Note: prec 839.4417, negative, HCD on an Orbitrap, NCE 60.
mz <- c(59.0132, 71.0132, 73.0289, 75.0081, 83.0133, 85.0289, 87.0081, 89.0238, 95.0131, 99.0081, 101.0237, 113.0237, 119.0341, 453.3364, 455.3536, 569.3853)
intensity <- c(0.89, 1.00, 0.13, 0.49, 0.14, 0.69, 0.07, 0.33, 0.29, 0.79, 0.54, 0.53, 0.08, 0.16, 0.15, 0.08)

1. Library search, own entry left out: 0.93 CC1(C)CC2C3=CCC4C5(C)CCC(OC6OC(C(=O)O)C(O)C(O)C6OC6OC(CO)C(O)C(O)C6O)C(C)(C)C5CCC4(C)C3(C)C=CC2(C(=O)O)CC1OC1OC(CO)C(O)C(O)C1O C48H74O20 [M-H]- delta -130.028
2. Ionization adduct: [M+HCOO]-
3. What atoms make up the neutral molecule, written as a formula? C42H66O14
4. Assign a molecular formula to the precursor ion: C43H67O16-
5. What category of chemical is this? Lipids and lipid-like molecules > Prenol lipids
6. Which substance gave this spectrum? Zingibroside R1
7. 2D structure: CC1(C)CCC2(C(=O)O)CCC3(C)C(=CCC4C5(C)CCC(OC6OC(C(=O)O)C(O)C(O)C6OC6OC(CO)C(O)C(O)C6O)C(C)(C)C5CCC43C)C2C1
